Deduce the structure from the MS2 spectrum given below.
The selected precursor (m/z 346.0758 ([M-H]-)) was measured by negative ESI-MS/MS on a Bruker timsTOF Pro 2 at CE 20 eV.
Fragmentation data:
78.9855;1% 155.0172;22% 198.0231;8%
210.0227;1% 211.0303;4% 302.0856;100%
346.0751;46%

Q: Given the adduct [M-H]-, what is the neutral mass? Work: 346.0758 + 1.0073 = 347.0831 Da.
Accurate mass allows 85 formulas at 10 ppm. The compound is C17H17NO5S (+1.0 ppm, 10 rings plus double bonds).
Annotated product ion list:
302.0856 C16H16NO3S-, loss of carbon dioxide (CO2)
211.0303 C9H9NO3S-, loss of C8H7O2
198.0231 C8H8NO3S-, loss of C9H8O2
155.0172 C7H7O2S-, loss of C10H9NO3
ID: CS(=O)(=O)c1cccc(C(=O)NC(Cc2ccccc2)C(=O)O)c1  FORMULA: C17H17NO5S
Why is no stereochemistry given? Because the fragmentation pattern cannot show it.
